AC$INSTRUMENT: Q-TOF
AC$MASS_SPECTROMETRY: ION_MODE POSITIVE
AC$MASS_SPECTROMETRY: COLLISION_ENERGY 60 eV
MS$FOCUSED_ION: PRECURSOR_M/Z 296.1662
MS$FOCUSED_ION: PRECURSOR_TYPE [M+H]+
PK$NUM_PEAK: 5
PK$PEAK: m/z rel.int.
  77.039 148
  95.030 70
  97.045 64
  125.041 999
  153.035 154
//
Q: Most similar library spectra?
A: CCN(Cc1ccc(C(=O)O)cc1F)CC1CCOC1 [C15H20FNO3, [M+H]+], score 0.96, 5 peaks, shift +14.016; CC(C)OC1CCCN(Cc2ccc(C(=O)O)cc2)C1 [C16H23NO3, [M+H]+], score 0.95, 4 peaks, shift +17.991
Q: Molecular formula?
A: C16H22FNO3
Q: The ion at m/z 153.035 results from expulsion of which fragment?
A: C8H17NO
Q: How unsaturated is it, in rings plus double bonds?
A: 6
Q: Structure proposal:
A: CCCC1(CO)CCN(Cc2ccc(C(=O)O)cc2F)C1
